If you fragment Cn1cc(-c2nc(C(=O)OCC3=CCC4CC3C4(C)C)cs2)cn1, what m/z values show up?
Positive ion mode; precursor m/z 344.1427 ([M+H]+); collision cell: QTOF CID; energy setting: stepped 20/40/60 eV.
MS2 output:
- abundant (above 30% of base peak): 192.0239 [C8H6N3OS+],93.0701 [C7H9+],210.0318,135.1172 [C10H15+]
- less abundant (5-30%): 91.0551 [C7H7+],120.0567,107.0859 [C8H11+],79.0541 [C6H7+],77.0384 [C6H5+],193.0225,164.0262,164.0319
- low abundance (below 5%): 106.0726,194.0179,123.0008
